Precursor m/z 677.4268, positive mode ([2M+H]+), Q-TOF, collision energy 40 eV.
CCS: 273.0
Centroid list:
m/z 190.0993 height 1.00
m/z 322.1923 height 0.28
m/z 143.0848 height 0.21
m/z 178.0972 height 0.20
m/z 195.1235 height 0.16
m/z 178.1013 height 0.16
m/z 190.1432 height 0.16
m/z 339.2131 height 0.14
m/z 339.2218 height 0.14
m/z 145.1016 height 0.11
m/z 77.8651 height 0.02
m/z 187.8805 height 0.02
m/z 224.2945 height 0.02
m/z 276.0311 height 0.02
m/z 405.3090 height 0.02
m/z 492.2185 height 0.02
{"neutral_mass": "338.2107", "formula": "C20H26N4O", "fragments": "322.1923 C20H24N3O+; 190.0993 C10H12N3O+; 143.0848 C11H11+", "smiles": "Cc1ccccc1C1CC(NC2CCC(=O)NC2c2ccnn2C)C1"}
